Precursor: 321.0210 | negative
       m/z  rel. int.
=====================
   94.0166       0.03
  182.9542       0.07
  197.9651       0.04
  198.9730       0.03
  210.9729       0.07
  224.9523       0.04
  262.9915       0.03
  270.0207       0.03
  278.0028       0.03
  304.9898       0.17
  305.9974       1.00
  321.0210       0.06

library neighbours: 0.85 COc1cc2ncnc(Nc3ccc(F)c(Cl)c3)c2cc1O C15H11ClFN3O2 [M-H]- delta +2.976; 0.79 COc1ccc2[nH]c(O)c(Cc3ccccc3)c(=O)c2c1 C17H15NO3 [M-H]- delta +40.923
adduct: [M-H]-
candidate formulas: C12H13Cl2FN2O3 (-1.4 ppm), C8H11ClF4N4OS (+1.4 ppm), C15H12Cl2N2O2 (+2.2 ppm), C13H11ClN4O2S (-2.6 ppm); 53 CHNOPSFCl formulas within 5 ppm
formula: C13H11ClN4O2S
fragments: 305.9974 C12H7ClN4O2S-; 304.9898 C12H6ClN4O2S-; 210.9729 C8H4ClN2OS-
smiles: COc1ccc(Cl)c2sc(NC(=O)c3ccnn3C)nc12
instrument: Orbitrap ID-X
collision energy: NCE 45%
